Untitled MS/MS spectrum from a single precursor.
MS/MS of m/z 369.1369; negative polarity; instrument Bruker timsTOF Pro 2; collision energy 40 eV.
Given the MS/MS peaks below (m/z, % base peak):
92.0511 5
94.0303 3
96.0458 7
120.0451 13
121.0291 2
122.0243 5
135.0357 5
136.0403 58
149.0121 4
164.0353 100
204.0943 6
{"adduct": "[M-H]-", "formula": "C19H19FN4O3", "smiles": "Cc1cc(O)cc(=O)n1CC(=O)N1CCN(c2ccc(C#N)cc2F)CC1"}
